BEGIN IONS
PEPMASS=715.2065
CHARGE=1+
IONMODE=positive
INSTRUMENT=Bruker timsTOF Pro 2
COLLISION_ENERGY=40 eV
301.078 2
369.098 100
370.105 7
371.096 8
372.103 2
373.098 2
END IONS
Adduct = [2M+Na]+
Neutral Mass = 346.1084
Formula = C18H19ClN2O3
